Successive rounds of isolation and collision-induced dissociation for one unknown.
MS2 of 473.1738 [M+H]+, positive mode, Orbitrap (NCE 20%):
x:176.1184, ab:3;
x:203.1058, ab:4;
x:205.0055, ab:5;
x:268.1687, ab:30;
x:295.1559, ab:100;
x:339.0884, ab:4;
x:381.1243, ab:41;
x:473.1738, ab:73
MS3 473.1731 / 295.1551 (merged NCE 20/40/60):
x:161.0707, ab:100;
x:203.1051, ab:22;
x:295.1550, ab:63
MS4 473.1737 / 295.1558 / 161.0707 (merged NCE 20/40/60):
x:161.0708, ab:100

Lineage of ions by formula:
C27H26ClN4O2+, minus C10H7ClO gives C17H19N4O+
1. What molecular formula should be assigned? C27H25ClN4O2
2. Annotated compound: MK2-IN-1
3. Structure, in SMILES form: O=C(c1ccc(-c2ccc(Cl)cc2)o1)N(Cc1ccccn1)c1ccc(N2CCNCC2)cc1
